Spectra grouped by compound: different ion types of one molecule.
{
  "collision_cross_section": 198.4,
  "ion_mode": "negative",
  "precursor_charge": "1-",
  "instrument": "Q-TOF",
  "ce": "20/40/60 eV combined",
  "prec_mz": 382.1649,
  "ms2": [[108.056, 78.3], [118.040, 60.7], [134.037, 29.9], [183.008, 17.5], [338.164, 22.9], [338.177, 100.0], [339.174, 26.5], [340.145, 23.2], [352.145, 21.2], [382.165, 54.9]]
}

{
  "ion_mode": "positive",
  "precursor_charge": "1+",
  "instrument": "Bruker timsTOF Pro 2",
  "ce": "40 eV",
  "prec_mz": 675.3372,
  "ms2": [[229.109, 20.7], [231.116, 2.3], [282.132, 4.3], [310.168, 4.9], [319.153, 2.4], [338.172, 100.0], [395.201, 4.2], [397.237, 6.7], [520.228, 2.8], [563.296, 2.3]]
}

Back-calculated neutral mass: 337.1667 from 382.1649 as [M+HCOO]-; 337.1650 from 675.3372 as [2M+H]+.
formula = C17H19N7O
fragments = from the [2M+H]+ precursor, 338.172 C17H20N7O+, 229.109 C12H13N4O+
smiles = O=C(c1ccc2nncn2c1)N1CCCC1Cn1cc(C2CC2)nn1
